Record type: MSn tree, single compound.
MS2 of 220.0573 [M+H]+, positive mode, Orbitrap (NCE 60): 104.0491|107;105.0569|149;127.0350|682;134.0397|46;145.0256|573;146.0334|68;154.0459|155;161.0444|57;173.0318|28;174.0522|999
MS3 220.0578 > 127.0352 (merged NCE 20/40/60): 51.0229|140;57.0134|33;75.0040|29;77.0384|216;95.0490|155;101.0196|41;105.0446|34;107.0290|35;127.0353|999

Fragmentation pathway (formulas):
C9H9F3NO2+ -(C2H4FNO2)-> C7H5F2+
Question: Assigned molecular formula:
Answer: C9H8F3NO2
Question: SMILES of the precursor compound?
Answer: FC(F)(F)c1cccc(NCC(=O)O)c1
